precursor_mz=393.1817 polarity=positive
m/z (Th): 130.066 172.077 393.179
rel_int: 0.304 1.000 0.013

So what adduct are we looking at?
[M+H]+
From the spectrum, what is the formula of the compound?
C23H24N2O4
Detected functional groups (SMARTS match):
carboxylic acid; amide; benzene ring
Inferred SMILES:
CC(=O)N1C=Cc2ccccc2C1CC(=O)NC(CCC(=O)O)c1ccccc1
Instrument:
Bruker timsTOF Pro 2
Which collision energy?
20 eV
Collision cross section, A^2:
195.4
